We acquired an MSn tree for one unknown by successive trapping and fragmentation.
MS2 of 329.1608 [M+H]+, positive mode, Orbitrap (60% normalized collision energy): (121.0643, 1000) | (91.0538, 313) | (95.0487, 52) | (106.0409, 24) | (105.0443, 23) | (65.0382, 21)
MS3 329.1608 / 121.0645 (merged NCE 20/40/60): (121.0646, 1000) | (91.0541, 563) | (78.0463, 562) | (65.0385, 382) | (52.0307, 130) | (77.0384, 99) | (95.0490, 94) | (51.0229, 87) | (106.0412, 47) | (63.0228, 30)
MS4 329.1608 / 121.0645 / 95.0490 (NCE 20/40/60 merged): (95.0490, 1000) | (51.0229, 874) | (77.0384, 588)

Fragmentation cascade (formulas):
C17H21N4O3+, minus C9H12N4O2 gives C8H9O+, minus C2H2 gives C6H7O+
{"formula": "C17H20N4O3", "smiles": "c1c(C(=O)NCc2cccc(OC)c2)ncnc1N1CCOCC1"}
